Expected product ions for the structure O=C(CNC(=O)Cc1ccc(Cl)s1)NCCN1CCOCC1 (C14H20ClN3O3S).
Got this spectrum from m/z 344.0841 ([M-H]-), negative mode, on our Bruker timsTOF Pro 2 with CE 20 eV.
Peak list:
> 30 %: 308.1074
5–30 %: 136.0397, 152.0173, 212.1036, 265.1018, 274.1208
CCS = 190.2
